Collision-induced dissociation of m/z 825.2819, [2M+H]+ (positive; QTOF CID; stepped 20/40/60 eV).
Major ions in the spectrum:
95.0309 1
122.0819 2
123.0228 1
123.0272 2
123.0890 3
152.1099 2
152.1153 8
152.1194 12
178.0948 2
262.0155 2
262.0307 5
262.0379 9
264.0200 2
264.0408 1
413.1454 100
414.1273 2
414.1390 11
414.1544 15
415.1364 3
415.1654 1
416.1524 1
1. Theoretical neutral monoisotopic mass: 412.1369
2. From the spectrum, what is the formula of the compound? C21H21FN4O2S
3. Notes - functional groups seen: amide; benzene ring; pyrrolidine; thiophene; imidazole; aryl fluoride
4. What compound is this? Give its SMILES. Cc1cc(NC(=O)c2cccc(F)c2)sc1C(=O)N1CCC(c2nccn2C)C1
